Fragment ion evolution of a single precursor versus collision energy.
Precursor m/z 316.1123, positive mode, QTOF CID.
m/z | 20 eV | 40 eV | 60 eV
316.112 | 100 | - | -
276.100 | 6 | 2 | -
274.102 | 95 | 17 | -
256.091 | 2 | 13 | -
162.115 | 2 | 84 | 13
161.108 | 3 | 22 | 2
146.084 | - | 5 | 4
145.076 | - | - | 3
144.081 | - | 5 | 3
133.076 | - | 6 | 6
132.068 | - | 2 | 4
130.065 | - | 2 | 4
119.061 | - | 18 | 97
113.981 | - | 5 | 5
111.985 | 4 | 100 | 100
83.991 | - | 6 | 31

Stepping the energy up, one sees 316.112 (C16H18N3O2S+) lose its lead to 111.985 (C4H2NOS+).
{"adduct": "[M+H]+", "formula": "C16H17N3O2S", "smiles": "CC(=O)N1CC(C)CN(C(=O)c2cscn2)c2ccccc21"}
